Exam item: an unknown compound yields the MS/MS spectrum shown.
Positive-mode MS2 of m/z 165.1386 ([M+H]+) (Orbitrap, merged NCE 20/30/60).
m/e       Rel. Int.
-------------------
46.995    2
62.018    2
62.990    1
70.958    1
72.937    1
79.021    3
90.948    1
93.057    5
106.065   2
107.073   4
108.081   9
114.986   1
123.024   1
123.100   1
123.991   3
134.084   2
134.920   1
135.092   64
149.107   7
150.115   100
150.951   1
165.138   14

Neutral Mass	164.1313
Precursor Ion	C10H17N2+
Fragments	150.115 C9H14N2+, 135.092 C8H11N2+, 108.081 C7H10N+
Neutral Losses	CH3 (a methyl radical) to 150.115
Formula	C10H16N2
Rdbe	4
Class	Organic nitrogen compounds > Organonitrogen compounds > Amines
Groups	aniline nitrogen, benzene ring
Smiles	CN(C)c1ccc(N(C)C)cc1
